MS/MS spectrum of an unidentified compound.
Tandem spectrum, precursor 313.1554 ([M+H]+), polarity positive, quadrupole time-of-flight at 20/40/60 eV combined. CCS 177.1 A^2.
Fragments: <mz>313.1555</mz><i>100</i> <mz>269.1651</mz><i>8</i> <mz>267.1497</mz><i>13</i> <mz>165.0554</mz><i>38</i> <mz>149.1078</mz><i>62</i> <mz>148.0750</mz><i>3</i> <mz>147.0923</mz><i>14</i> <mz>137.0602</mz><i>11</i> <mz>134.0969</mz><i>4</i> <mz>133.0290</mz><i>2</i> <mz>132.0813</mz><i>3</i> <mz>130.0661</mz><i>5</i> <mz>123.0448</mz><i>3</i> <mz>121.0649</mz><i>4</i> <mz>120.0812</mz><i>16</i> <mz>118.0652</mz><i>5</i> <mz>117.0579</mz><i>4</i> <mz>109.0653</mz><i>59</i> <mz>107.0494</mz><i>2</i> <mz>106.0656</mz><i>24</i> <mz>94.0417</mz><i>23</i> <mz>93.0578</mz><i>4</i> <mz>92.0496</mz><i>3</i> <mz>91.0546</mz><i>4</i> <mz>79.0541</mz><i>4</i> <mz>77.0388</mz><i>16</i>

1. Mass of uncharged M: 312.1474
2. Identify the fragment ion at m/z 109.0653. C7H9O+
3. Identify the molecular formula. C18H20N2O3
4. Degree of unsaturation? 10
5. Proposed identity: 2-(3-methoxyphenyl)-2-[3-(pyridin-3-yl)pyrrolidin-1-yl]acetic acid
6. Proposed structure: COc1cccc(C(C(=O)O)N2CCC(c3cccnc3)C2)c1
